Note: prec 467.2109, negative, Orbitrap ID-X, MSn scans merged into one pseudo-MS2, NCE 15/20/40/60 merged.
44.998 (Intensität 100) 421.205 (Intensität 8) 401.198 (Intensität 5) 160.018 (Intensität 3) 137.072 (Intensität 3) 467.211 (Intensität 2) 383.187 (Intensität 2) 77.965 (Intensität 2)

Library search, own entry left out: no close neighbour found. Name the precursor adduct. [M+HCOO]-. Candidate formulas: C11H26F4N10O3 (+0.4 ppm), C24H27FN4O2 (+2.1 ppm), C16H28F6N4O2 (+2.5 ppm), C20H35FO6S (-2.7 ppm), C20H33ClF2N2O3 (-4.9 ppm); 52 CHNOPSFCl formulas within 5 ppm. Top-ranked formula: C24H27FN4O2. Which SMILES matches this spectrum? O=C(CN1CCC(F)(CO)C1)NCc1cn(Cc2ccccc2)nc1-c1ccccc1.
